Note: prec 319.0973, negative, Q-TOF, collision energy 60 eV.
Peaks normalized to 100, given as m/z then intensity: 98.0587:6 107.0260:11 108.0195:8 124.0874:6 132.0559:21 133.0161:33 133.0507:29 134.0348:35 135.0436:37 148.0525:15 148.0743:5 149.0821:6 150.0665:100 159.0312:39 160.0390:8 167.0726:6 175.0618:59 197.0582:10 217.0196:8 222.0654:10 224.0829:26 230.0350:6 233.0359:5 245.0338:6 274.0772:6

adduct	[M-H]-
formula	C15H17ClN4O2
smiles	Cc1ccc(C(=O)Nc2c(C(C)C)n[nH]c2C(N)=O)c(Cl)c1
